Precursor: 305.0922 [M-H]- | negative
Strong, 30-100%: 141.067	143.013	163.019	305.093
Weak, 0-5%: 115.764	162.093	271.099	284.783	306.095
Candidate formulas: C13H14F4N2O2 (+1.1 ppm), C11H19F4O3P (-4.3 ppm), C13H20ClFN2OS (+8.4 ppm), C10H18F4N2O2S (-9.9 ppm); 52 CHNOPSFCl formulas within 10 ppm
Which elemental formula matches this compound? C13H14F4N2O2
SMILES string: C(F)(F)(F)c1ccc(F)c(C(=O)NCC(C)(C)C(N)=O)c1
Identify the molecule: 3-{[2-fluoro-5-(trifluoromethyl)phenyl]formamido}-2,2-dimethylpropanamide
MS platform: Bruker timsTOF Pro 2
Energy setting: 20 eV
Collision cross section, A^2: 173.4
